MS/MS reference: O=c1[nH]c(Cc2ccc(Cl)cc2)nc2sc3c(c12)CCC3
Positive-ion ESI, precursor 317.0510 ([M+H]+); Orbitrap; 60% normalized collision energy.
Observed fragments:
over 30% at m/z 205.043 178.032 125.015.
5 to 30% at m/z 104.049 196.043 163.033 166.032 138.037 162.037 164.017 160.022 136.022.
up to 5% at m/z 177.049 111.026 317.051 188.017 121.011.
